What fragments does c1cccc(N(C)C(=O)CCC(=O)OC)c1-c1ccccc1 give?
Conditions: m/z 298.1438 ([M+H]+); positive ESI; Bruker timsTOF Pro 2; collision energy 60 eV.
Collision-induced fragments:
strong (>30%): 167.073 [C12H9N+] 195.068 [C13H9NO+]
medium (5-30%): 152.062 [C12H8+] 153.070 [C12H9+] 165.070 [C13H9+] 169.089 [C12H11N+] 180.081 [C13H10N+] 182.096 [C13H12N+] 194.097 [C14H12N+] 210.092 [C14H12NO+]
CCS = 164.2
